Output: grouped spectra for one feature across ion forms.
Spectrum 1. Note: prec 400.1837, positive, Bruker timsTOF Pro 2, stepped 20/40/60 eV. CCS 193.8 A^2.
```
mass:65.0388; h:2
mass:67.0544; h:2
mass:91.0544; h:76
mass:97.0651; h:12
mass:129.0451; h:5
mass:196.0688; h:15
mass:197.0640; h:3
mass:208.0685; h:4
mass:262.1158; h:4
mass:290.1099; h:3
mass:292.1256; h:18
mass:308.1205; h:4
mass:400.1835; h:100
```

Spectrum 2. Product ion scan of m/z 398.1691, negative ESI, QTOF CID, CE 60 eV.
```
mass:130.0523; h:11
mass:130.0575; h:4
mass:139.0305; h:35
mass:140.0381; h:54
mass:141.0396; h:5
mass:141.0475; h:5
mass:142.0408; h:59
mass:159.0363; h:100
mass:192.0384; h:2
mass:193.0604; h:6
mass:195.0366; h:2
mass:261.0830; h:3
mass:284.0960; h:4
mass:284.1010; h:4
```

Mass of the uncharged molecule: 399.1764 from 400.1837 as [M+H]+, 399.1764 from 398.1691 as [M-H]-.
Top-ranked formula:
C22H23F2N3O2
Annotate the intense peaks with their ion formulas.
from the [M-H]- precursor, 284.1010 C16H12F2N3-, 159.0363 C9H4FN2-, 140.0381 C9H4N2-, 139.0305 C9H3N2-, 130.0523 C8H6N2-
Canonical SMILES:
OC1(CN(Cc2ccccc2)c2nc(C(F)F)nc3ccccc23)CCOCC1
